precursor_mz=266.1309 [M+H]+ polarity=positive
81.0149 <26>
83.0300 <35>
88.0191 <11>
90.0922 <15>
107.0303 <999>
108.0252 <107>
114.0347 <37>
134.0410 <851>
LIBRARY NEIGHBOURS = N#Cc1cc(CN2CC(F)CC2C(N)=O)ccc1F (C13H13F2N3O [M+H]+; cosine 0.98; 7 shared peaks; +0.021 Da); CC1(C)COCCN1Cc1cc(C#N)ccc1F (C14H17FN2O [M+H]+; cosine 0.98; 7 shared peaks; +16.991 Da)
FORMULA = C13H16FN3O2
SMILES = CCC(CO)NC(=O)NCc1cc(C#N)ccc1F
INSTRUMENT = Bruker timsTOF Pro 2
COLLISION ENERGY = 60 eV
CCS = 164.9
